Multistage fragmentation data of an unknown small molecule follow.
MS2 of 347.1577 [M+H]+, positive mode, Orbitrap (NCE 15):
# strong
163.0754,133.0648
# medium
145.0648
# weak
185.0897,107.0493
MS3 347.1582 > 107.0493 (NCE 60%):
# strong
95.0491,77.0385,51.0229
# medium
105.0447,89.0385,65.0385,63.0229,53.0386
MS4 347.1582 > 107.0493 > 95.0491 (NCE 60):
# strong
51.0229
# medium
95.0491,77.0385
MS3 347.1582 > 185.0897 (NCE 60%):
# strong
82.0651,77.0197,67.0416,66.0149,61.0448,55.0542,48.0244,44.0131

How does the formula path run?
C16H22F3N2O3+ -(C9H15F3N2O2)-> C7H7O+ -(C)-> C6H7O+
C16H22F3N2O3+ -(C10H10O2)-> C6H12F3N2O+
FORMULA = C16H21F3N2O3
SMILES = CC(C)C(NC(=O)NC1c2ccccc2OCC1CO)C(F)(F)F
